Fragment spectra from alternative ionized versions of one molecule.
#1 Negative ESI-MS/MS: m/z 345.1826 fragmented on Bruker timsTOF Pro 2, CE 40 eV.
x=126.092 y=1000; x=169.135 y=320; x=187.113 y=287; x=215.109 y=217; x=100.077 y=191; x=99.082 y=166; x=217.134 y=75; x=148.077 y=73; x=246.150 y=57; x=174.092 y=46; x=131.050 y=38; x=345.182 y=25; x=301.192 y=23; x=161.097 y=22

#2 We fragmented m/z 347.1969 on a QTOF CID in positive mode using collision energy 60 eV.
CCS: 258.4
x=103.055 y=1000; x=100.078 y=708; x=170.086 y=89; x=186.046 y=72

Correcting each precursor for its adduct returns 346.1899 from 345.1826 as [M-H]-; 346.1896 from 347.1969 as [M+H]+.
- Formula: C19H26N2O4
- Note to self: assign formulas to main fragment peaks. from the [M-H]- precursor, 215.109 C14H15O2-; 187.113 C13H15O-; 169.135 C9H17N2O-; 126.092 C7H12NO-; 100.077 C5H10NO-
- What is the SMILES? C(Cc1ccc(C(=O)O)cc1)C(=O)N1CCN(C(=O)C(C)(C)C)CC1
